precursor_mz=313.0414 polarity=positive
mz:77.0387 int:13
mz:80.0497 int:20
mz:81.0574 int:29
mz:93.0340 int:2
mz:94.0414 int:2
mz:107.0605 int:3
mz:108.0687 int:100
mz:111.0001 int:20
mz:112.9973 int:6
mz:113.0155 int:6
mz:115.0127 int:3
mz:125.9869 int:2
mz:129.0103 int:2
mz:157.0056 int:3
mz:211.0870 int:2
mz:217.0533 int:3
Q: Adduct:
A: [M+H]+
Q: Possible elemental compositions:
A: C7H16F3N2O2PS2 (-0.5 ppm), C13H13ClN2O3S (+1.9 ppm), C15H14Cl2O3 (+6.8 ppm); 92 CHNOPSFCl formulas within 10 ppm
Q: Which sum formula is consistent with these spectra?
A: C13H13ClN2O3S
Q: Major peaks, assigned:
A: 113.0155 C6H6Cl+; 111.0001 C6H4Cl+; 108.0687 C6H8N2+; 80.0497 C5H6N+; 77.0387 C6H5+
Q: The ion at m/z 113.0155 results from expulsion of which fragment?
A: C7H8N2O3S
Q: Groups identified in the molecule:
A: methoxy, sulfonamide, benzene ring, pyridine, aryl chloride
Q: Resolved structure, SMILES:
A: O(C)c1ccc(Cl)cc1S(=O)(=O)Nc1cccc(C)n1
Q: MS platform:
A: Bruker timsTOF Pro 2
Q: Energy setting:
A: 40 eV
Q: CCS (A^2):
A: 165.4
